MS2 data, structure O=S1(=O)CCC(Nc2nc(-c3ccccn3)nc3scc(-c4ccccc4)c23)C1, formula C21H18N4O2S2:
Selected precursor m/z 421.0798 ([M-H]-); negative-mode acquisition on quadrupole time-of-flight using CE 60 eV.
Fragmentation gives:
{"mz": [63.9627,78.9854,198.0362,302.0761,303.0672,303.0706,304.0707,329.0811,329.0846,329.0953], "rel_int": [89,83,20,100,5,3,13,5,6,16]}
Ion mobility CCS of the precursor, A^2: 200.0
